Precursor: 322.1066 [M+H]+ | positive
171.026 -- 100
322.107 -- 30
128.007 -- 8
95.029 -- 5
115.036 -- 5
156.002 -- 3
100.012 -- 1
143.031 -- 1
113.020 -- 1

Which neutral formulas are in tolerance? C14H15F4NO3 (+1.6 ppm), C17H17F2NOS (-1.8 ppm), C11H19F4NO3S (-8.9 ppm); 62 CHNOPSFCl formulas within 10 ppm. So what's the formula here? C14H15F4NO3. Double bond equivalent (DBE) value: 6. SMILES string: COc1cc(F)c(C(=O)N2CCC(O)(C(F)F)CC2)c(F)c1. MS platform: Bruker timsTOF Pro 2. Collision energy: 20/40/60 eV combined. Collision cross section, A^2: 165.2.
